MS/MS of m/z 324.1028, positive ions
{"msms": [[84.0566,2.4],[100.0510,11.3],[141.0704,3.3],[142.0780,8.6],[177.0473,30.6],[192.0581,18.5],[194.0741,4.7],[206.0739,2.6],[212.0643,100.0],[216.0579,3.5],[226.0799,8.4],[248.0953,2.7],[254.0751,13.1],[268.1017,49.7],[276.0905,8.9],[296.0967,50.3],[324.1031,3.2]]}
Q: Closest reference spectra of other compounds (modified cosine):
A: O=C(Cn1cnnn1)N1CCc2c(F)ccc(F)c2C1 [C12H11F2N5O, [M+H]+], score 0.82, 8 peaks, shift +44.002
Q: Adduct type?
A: [M+H]+
Q: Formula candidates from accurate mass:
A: C10H16F2N5O3P (-1.1 ppm), C14H15ClFN5O (+1.9 ppm), C12H14FN7OS (-2.9 ppm), C14H17F4NOS (-3.6 ppm); 62 CHNOPSFCl formulas within 10 ppm
Q: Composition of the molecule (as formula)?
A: C14H15ClFN5O
Q: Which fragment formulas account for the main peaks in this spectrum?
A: 254.0751 C13H14ClFNO+, 226.0799 C12H14ClFN+, 216.0579 C13H11ClN+, 212.0643 C11H12ClFN+, 141.0704 C11H9+
Q: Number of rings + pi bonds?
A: 9
Q: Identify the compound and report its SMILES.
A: O=C(Cn1cnnn1)N1CCC(F)(c2ccccc2Cl)CC1
Q: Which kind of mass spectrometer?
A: Bruker timsTOF Pro 2
Q: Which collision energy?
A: 20 eV
Q: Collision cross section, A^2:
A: 177.5
